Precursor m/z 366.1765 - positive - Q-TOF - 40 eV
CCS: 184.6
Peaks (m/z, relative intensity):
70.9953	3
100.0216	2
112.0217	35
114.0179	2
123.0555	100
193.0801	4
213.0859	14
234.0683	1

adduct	[M+H]+
formula	C17H24FN5OS
smiles	Cc1nc(CN2CC(F)CC2CN(C)C(=O)c2cn(C)nc2C)cs1
